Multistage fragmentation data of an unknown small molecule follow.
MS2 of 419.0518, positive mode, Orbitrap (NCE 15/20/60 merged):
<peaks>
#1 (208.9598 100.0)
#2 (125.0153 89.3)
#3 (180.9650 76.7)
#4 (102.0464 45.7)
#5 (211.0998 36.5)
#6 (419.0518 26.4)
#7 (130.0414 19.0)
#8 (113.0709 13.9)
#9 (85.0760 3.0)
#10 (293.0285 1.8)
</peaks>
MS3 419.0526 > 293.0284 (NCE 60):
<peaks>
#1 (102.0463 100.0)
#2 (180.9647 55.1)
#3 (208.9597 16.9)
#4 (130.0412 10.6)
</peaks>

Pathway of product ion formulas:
C20H21BrClN2O+ -(C7H7Cl)-> C13H14BrN2O+
- Precursor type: [M+H]+
- What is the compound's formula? C20H20BrClN2O
- What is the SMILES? O=C(C=Cc1ccc(Br)cc1)N1CCN(Cc2ccc(Cl)cc2)CC1
